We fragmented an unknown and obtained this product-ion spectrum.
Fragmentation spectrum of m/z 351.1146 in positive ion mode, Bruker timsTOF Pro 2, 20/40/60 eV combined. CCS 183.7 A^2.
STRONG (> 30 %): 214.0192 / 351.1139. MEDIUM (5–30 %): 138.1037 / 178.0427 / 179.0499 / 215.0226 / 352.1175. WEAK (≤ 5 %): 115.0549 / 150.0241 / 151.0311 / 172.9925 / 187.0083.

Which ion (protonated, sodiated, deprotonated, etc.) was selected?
[M+H]+
Which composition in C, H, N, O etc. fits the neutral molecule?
C17H20Cl2N4
Which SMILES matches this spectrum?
Clc1cc(Cl)c2c(c1)CCN(Cc1nnc3n1CCCCC3)C2
